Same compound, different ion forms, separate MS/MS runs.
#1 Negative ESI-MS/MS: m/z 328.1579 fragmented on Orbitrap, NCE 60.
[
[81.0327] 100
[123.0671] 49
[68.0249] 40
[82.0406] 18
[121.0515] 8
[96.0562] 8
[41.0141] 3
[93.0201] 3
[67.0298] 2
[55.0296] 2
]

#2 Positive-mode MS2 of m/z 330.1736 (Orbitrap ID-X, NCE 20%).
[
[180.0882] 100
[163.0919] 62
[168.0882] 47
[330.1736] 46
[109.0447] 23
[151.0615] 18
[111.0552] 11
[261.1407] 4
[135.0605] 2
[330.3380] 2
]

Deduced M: 329.1652 from 328.1579 as [M-H]-, 329.1663 from 330.1736 as [M+H]+.
- What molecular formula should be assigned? C17H20FN5O
- Main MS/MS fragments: from the [M+H]+ precursor, 180.0882 C7H10N5O+, 168.0882 C6H10N5O+, 163.0919 C11H12F+, 151.0615 C6H7N4O+, 109.0447 C7H6F+
- Assigned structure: O=C(NCC1(Cc2ccc(F)cc2)CC1)N1CCn2ncnc2C1
